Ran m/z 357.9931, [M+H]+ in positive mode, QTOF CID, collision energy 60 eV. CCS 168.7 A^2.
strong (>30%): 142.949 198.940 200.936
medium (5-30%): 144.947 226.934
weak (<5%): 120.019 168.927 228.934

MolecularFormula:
C13H12BrNO6
Putative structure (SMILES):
O=C(O)C1CN(C(=O)c2cc(Br)c3c(c2)OCO3)CCO1
Compound:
4-(7-bromo-1,3-dioxaindane-5-carbonyl)morpholine-2-carboxylic acid
